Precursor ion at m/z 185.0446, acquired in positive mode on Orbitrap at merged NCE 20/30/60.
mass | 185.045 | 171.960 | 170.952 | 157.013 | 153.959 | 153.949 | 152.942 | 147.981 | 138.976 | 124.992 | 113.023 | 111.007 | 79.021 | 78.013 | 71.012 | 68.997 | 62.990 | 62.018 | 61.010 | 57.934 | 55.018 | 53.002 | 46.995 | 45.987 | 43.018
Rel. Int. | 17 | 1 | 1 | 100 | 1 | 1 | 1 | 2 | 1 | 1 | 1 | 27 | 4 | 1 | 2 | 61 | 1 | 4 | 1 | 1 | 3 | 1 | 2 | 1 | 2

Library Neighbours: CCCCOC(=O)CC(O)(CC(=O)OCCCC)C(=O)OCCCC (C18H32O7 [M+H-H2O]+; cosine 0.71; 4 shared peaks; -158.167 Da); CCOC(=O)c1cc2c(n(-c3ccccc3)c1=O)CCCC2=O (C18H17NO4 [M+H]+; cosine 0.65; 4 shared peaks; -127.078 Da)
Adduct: [M+H]+
Formula: C8H8O5
Neutral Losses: C2H4 (ethylene) to 157.013
Smiles: c1c(OCC)cc(=O)oc1C(=O)O
